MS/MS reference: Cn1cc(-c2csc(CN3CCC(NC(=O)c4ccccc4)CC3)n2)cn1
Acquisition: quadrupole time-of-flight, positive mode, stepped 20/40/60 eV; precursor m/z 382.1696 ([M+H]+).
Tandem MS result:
77.0388 : 18; 82.0653 : 2; 96.0810 : 2; 105.0338 : 100; 138.0250 : 29; 174.0918 : 52; 178.0439 : 31; 188.1078 : 3
217.1342 : 43; 261.1176 : 4; 382.1706 : 80
Collision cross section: 195.4
